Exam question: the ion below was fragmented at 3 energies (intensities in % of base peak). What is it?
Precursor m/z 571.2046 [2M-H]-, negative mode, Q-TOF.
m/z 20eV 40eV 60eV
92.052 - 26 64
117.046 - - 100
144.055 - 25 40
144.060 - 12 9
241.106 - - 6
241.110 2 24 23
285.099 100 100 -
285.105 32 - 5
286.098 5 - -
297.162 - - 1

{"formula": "C14H14N4O3", "smiles": "O=C(O)C1CCN(C(=O)c2cnn(-c3ccccc3)n2)C1"}
